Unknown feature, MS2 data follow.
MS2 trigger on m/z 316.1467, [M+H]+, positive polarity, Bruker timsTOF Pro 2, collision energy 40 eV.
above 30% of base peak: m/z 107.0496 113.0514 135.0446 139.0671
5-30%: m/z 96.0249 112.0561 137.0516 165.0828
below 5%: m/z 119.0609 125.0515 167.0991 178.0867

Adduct [M+H]+ -> M = 316.1467 - 1.0073 = 315.1394 Da
Accurate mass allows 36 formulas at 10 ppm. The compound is C17H18FN3O2 (+3.5 ppm, 10 rings plus double bonds).
Sub-formulas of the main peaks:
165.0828 C9H10FN2+, loss of C8H9NO2
139.0671 C7H8FN2+, loss of C10H11NO2
137.0516 C7H6FN2+, loss of C10H13NO2
135.0446 C8H7O2+, loss of C9H12FN3
113.0514 C5H6FN2+, loss of C12H13NO2
107.0496 C7H7O+, loss of C10H12FN3O
96.0249 C5H3FN+, loss of C12H16N2O2
Observed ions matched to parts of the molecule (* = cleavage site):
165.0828 *CCN(CC*)c1ncccc1F
135.0446 *Cc1ccc(C(=O)O)cc1
113.0514 *N(*)c1ncccc1F
107.0496 *C(=O)c1ccc(*)cc1
Note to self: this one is O=C(O)c1ccc(CN2CCN(c3ncccc3F)CC2)cc1, C17H18FN3O2.
